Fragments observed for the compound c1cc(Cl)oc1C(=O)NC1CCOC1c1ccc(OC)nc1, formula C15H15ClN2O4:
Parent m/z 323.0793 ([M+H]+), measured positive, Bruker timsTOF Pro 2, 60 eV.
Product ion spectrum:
+++ [> 30 %]: 128.974 [C5H2ClO2+]
++ [5–30 %]: 72.985 [C3H2Cl+], 78.034 [C5H4N+], 100.979 [C4H2ClO+], 108.045 [C6H6NO+], 117.057 [C8H7N+], 122.024 [C6H4NO2+], 122.061 [C7H8NO+], 138.056 [C7H8NO2+], 140.071 [C7H10NO2+]
+ [≤ 5 %]: 91.055, 94.066 [C6H8N+], 109.052, 134.060 [C8H8NO+], 162.056 [C9H8NO2+], 163.063
